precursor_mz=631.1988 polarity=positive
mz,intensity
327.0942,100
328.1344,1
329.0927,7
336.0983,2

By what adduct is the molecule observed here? [2M+Na]+. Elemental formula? C16H17FN2OS. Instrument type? Bruker timsTOF Pro 2. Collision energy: 40 eV. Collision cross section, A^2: 235.5.
